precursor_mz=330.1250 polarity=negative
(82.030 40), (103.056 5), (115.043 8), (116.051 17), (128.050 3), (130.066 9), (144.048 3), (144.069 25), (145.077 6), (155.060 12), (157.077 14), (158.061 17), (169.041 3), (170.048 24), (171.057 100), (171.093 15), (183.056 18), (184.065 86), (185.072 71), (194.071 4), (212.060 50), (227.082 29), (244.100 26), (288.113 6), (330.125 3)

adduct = [M-H]-
formula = C20H17N3O2
precursor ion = C20H16N3O2-
smiles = Cc1cc2cc(NC(=O)c3c(-c4ccccc4)noc3C)ccc2[nH]1
instrument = Bruker timsTOF Pro 2
collision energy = 40 eV
ccs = 178.5
